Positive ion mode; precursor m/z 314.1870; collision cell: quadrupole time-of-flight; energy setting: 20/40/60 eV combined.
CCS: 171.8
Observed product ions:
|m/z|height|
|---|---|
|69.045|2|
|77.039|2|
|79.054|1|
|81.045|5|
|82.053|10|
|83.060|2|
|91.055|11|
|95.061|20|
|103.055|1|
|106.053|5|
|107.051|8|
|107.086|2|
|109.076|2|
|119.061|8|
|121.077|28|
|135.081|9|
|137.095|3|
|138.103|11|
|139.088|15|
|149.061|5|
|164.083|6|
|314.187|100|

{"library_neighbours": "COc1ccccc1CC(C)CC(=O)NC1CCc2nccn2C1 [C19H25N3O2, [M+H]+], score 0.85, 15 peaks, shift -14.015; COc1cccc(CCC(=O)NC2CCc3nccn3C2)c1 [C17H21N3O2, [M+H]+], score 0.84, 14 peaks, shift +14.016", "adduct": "[M+H]+", "formula": "C18H23N3O2", "precursor_ion": "C18H24N3O2+", "fragments": "121.077 C7H9N2+; 95.061 C5H7N2+; 91.055 C7H7+", "smiles": "C1(NC(=O)CCc2ccccc2OCC)CCc2nccn2C1"}
